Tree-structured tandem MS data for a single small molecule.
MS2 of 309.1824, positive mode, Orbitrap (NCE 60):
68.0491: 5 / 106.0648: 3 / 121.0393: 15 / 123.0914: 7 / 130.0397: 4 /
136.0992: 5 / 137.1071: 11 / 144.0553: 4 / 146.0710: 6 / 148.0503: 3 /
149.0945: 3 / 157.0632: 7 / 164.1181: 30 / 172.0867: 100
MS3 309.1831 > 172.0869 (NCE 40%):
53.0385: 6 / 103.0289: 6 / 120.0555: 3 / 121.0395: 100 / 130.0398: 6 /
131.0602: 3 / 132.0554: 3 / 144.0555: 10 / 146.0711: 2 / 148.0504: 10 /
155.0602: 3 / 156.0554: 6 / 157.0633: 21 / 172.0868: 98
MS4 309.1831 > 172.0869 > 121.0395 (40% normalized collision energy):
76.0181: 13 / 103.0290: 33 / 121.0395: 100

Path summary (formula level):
C17H21N6+ -(C7H11N3)-> C10H10N3+
- What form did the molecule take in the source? [M+H]+
- Empirical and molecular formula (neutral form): C17H20N6
- Report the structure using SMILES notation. CCc1cc(N2CCN(c3cc(C#N)ccn3)CC2)nc(C)n1
- So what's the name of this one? 2-[4-(6-ethyl-2-methylpyrimidin-4-yl)piperazin-1-yl]pyridine-4-carbonitrile
